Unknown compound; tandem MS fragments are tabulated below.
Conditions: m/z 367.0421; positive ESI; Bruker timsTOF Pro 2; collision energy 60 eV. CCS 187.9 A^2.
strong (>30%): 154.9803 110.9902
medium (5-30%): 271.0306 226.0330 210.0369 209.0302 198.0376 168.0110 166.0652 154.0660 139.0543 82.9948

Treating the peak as [M+H]+ leaves a neutral of 367.0421 - 1.0073 = 366.0348 Da.
formula_candidates=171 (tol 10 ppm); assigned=C15H14N2O5S2; error=+1.1 ppm; rdbe=10
MS2 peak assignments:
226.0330 C13H8NOS+, loss of C2H7NO4S
210.0369 C13H8NS+, loss of C2H7NO5S
168.0110 C7H6NO2S+, loss of C8H9NO3S
154.9803 C6H3O3S+, loss of C9H12N2O2S
110.9902 C5H3OS+, loss of C10H12N2O4S
Likely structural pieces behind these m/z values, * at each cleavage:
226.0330 *c1ccc2c(c1)N(C(=O)c1ccc(*)s1)CC2
168.0110 *c1ccc(S(=O)(=O)NC)cc1*
154.9803 *C(=O)c1ccc(C(=O)O)s1
The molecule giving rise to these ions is CNS(=O)(=O)c1ccc2c(c1)N(C(=O)c1ccc(C(=O)O)s1)CC2 (C15H14N2O5S2).
